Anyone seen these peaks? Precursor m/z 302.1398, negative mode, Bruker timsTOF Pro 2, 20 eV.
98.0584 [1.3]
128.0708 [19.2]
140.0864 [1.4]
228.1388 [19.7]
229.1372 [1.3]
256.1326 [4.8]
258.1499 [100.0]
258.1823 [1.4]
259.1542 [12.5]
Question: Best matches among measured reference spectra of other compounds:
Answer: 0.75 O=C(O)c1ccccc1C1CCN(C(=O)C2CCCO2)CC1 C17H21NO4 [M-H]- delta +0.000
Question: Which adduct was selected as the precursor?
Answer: [M-H]-
Question: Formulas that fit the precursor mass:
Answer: C17H21NO4 (+0.1 ppm), C10H21N7O2S (-2.2 ppm), C7H20ClF2N9 (-9.1 ppm), C9H22FN3O7 (+9.6 ppm); 23 CHNOPSFCl formulas within 10 ppm
Question: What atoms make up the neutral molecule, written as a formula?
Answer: C17H21NO4
Question: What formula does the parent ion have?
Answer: C17H20NO4-
Question: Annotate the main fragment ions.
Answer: 258.1499 C16H20NO2-, 256.1326 C16H18NO2-, 228.1388 C15H18NO-, 128.0708 C6H10NO2-
Question: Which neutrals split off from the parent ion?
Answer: CO2 (carbon dioxide) to 258.1499; CH2O2 (formic acid (or H2O + CO)) to 256.1326
Question: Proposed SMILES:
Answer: O=C(C1CCOC1)N1CCC(C(=O)O)(c2ccccc2)CC1
